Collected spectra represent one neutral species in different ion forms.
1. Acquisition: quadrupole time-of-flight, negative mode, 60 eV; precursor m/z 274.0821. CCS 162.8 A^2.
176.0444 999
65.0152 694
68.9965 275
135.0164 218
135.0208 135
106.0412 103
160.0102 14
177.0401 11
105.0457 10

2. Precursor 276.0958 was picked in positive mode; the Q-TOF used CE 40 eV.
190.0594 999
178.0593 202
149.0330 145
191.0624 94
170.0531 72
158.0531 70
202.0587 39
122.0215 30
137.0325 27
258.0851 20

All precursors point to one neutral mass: 275.0894 from 274.0821 as [M-H]-; 275.0885 from 276.0958 as [M+H]+.
Formula	C11H12F3N3O2
Fragments	from the [M+H]+ precursor, 202.0587 C8H7F3N3+; 190.0594 C7H7F3N3+; 178.0593 C6H7F3N3+; 149.0330 C5H4F3N2+
Smiles	C1CC1(CNc1cc(C(F)(F)F)nc(C)n1)C(=O)O
